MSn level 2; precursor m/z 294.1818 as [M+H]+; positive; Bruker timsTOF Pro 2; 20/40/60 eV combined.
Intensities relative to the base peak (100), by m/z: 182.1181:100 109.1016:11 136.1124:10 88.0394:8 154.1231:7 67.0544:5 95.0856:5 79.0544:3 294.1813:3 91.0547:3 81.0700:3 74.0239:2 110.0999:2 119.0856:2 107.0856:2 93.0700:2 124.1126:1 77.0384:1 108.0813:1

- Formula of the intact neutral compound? C15H23N3O3
- Which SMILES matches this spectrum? CCCc1noc(CN2C(C(=O)O)CC3CCCCC32)n1
